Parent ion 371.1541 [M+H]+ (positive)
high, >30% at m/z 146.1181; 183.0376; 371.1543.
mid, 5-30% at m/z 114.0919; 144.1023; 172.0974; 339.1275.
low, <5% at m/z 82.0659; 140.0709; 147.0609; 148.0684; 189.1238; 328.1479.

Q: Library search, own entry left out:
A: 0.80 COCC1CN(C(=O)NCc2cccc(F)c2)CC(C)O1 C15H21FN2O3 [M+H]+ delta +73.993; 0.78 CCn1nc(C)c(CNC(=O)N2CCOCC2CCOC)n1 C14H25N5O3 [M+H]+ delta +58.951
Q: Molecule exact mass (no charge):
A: 370.1459
Q: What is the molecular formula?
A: C18H24ClFN2O3
Q: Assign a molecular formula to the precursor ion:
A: C18H25ClFN2O3+
Q: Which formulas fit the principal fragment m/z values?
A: 339.1275 C17H21ClFN2O2+; 183.0376 C10H9ClF+; 172.0974 C8H14NO3+; 148.0684 C10H9F+; 146.1181 C7H16NO2+; 144.1023 C7H14NO2+; 114.0919 C6H12NO+; 82.0659 C5H8N+
Q: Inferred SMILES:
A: COCC1CC(OC)CN1C(=O)NC(c1ccc(F)c(Cl)c1)C1CC1
Q: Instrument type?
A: Bruker timsTOF Pro 2
Q: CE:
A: 20 eV
Q: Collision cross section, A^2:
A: 187.8
